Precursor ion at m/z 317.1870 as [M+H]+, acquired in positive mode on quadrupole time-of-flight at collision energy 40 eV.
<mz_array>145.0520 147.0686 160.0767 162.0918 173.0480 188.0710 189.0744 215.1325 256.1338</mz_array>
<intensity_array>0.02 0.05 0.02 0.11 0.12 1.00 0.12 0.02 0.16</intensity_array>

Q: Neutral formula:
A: C18H24N2O3
Q: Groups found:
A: amide; alcohol; methoxy; benzene ring; indole
Q: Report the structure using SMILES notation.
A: COc1ccc2c(c1)c(C(=O)NCCO)c(C)n2C1CCCC1
